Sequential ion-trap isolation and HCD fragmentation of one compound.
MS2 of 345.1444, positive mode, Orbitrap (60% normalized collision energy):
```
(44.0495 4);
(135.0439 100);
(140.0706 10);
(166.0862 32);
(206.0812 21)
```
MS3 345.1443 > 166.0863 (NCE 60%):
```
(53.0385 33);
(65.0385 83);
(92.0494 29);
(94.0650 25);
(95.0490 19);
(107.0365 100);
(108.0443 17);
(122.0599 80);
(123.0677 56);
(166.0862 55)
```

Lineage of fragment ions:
C18H21N2O5+ -(C9H9NO3)-> C9H12NO2+
Precursor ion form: [M+H]+
From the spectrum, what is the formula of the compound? C18H20N2O5
Report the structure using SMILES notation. COc1cc(C)n(CCNC(=O)Cc2ccc3c(c2)OCO3)c(=O)c1
